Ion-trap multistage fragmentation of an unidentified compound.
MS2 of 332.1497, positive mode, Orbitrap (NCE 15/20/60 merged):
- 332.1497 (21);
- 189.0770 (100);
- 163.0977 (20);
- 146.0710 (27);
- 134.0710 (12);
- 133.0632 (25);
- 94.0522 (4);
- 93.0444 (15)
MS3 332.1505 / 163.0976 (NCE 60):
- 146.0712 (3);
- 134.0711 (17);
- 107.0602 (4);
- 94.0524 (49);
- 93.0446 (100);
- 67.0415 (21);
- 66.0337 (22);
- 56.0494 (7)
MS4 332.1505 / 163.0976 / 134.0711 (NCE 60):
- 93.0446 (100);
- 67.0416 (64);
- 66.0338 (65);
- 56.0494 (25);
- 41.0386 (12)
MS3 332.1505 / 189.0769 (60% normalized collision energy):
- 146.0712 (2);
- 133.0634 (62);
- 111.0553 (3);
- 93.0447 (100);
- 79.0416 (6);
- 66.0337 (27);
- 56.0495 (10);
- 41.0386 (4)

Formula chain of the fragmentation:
C19H18N5O+, minus C11H7NO gives C8H11N4+, minus CH3N gives C7H8N3+
C19H18N5O+, minus C10H9N gives C9H9N4O+
Question: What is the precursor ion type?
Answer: [M+H]+
Question: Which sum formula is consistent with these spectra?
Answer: C19H17N5O
Question: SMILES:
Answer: O=C(NCCc1nnc2ccccn12)Nc1cccc2ccccc12
Question: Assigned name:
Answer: 1-naphthalen-1-yl-3-[2-([1,2,4]triazolo[4,3-a]pyridin-3-yl)ethyl]urea
